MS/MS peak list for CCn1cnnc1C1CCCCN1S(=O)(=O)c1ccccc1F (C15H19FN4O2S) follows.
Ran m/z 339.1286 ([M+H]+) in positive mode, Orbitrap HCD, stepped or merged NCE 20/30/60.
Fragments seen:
<msms>
  <Peak mz="55.054" rel="4"/>
  <Peak mz="70.040" rel="24"/>
  <Peak mz="82.065" rel="5"/>
  <Peak mz="83.073" rel="6"/>
  <Peak mz="93.033" rel="2"/>
  <Peak mz="98.071" rel="73"/>
  <Peak mz="111.024" rel="7"/>
  <Peak mz="113.040" rel="6"/>
  <Peak mz="121.040" rel="2"/>
  <Peak mz="123.035" rel="30"/>
  <Peak mz="158.991" rel="75"/>
  <Peak mz="188.018" rel="2"/>
  <Peak mz="242.064" rel="100"/>
  <Peak mz="339.128" rel="97"/>
</msms>
